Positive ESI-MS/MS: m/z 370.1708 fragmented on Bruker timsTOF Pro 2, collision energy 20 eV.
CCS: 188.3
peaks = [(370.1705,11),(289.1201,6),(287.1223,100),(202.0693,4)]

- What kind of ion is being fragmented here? [M+H]+
- State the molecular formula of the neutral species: C19H23N5OS
- Functional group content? tertiary amine; benzene ring; morpholine; thiazole
- Any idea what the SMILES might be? CCc1ccc(-c2nc(CN3CCOCC3c3ncnn3C)cs2)cc1
